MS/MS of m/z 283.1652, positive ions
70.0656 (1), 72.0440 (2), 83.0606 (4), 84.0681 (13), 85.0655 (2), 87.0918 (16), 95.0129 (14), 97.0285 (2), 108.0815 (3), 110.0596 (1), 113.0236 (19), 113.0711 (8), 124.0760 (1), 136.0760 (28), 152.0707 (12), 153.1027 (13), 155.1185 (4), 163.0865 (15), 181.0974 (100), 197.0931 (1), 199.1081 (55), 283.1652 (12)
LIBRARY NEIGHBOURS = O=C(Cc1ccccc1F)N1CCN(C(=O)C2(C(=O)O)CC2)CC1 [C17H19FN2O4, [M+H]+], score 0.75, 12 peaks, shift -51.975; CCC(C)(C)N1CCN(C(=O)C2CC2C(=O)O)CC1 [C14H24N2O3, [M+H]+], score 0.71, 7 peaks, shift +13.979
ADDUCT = [M+H]+
CANDIDATE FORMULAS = C14H22N2O4 (-0.1 ppm), C11H23FN2O5 (-4.2 ppm), C15H18N6 (-4.9 ppm), C12H19FN6O (-8.9 ppm); 18 CHNOPSFCl formulas within 10 ppm
FORMULA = C14H22N2O4
FRAGMENTS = 199.1081 C9H15N2O3+; 181.0974 C9H13N2O2+; 136.0760 C8H10NO+; 113.0236 C5H5O3+; 87.0918 C4H11N2+
GROUPS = carboxylic acid; amide; piperazine
SMILES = C1CN(C(=O)C2(C(=O)O)CC2)CCN1C(=O)C(C)(C)C
INSTRUMENT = Bruker timsTOF Pro 2
COLLISION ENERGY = 20/40/60 eV combined
CCS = 163.0
